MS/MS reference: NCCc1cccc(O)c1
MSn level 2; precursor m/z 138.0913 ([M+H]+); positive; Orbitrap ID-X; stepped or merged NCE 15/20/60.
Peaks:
>30%: m/z 121.065 [C8H9O+] 95.049 [C6H7O+]
5-30%: m/z 91.054 [C7H7+] 77.038 [C6H5+] 103.054 [C8H7+] 138.091 [C8H12NO+] 93.070 [C7H9+]
<5%: m/z 51.023 53.039 65.038 [C5H5+]
